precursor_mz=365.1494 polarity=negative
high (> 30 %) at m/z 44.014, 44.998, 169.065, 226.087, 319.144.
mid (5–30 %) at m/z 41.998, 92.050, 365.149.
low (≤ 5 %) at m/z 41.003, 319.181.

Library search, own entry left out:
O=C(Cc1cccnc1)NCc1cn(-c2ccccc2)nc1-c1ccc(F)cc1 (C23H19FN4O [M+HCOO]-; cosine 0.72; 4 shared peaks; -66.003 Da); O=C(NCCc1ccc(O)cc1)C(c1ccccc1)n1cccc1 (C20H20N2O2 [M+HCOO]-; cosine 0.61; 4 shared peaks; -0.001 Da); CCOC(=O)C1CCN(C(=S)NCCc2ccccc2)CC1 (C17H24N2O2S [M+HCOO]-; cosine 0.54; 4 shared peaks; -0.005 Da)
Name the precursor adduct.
[M+HCOO]-
Formulas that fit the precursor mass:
C17H24ClF3 (-2.1 ppm), C12H21F5N2O2 (-3.5 ppm), C20H20N2O2 (-4.0 ppm), C12H22ClFN6O (-4.9 ppm); 18 CHNOPSFCl formulas within 5 ppm
Formula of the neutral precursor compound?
C20H20N2O2
Assign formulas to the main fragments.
319.144 C20H19N2O2-, 226.087 C14H12NO2-, 169.065 C12H9O-, 92.050 C6H6N-, 44.014 CH2NO-
SMILES:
O=C(NCCC(O)c1cccc2ccccc12)Nc1ccccc1
Which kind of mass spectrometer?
Orbitrap ID-X
Collision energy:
NCE 15/20/60 merged
